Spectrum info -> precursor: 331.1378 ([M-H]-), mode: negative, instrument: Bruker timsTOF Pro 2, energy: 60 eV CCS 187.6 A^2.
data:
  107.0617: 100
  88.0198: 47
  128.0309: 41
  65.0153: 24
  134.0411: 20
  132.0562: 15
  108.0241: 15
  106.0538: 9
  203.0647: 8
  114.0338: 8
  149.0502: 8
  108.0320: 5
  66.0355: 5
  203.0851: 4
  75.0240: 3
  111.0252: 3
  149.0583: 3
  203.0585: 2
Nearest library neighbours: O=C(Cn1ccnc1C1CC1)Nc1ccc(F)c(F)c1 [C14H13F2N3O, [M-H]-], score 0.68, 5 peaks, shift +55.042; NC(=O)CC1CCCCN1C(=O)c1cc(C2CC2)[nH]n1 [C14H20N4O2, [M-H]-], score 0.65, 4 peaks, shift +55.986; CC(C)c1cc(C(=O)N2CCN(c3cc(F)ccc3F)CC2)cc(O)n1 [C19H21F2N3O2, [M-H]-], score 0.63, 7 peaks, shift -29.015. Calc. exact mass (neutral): 332.1449. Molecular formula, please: C17H18F2N4O. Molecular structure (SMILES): O=C(NC1CCN(c2ccc(F)cc2F)C1)c1cc(C2CC2)[nH]n1.
